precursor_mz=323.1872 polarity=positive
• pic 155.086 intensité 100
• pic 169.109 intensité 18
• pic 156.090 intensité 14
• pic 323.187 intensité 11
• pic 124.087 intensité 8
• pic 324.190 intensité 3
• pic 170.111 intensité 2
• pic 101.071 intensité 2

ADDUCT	[M+H]+
FORMULA	C19H22N4O
GROUPS	amide, secondary amine, benzene ring, pyrazole
SMILES	CC(NC(=O)CNCCn1cccn1)c1cccc2ccccc12
INSTRUMENT	Bruker timsTOF Pro 2
COLLISION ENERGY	20 eV
CCS	178.4
